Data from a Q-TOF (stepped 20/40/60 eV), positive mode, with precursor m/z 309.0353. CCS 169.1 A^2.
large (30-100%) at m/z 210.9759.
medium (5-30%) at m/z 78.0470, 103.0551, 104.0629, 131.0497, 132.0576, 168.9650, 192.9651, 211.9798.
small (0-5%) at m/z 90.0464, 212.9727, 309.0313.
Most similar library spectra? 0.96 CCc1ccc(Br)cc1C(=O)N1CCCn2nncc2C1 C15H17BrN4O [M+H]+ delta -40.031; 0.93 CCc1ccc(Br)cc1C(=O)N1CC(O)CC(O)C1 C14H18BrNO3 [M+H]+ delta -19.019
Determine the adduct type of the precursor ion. [M+H]+
From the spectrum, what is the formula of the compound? C12H13BrN4O
Top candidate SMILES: CCc1ccc(Br)cc1C(=O)NCc1c[nH]nn1
